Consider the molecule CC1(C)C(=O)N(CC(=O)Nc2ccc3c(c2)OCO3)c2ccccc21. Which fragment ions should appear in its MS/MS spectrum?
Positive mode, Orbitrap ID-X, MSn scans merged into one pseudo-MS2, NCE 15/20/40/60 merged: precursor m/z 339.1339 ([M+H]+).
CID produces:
- > 30 %: 146.096 / 174.091 / 202.086 / 131.073 / 130.065
- 5–30 %: 117.057 / 118.065 / 106.065 / 103.054 / 91.054
- ≤ 5 %: 339.133 / 128.062 / 77.038 / 129.070 / 79.054
